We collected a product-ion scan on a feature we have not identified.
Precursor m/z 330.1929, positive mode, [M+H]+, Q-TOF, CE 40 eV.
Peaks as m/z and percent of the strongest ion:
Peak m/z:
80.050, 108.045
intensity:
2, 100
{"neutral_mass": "329.1852", "precursor_ion": "C17H24N5O2+", "formula": "C17H23N5O2", "smiles": "COCc1n[nH]c(C2CN(C(=O)c3ccn(C)c3)CC2C2CC2)n1"}
